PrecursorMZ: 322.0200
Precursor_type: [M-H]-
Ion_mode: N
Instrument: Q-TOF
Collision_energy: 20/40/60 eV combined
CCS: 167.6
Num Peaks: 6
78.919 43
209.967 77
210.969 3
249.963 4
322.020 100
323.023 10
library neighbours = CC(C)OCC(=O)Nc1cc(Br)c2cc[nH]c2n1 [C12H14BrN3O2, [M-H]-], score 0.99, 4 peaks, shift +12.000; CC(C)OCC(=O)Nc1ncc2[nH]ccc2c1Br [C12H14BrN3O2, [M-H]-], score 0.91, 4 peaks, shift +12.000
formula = C13H14BrN3O2
smiles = O=C(COCC1CC1)Nc1cc(Br)c2cc[nH]c2n1
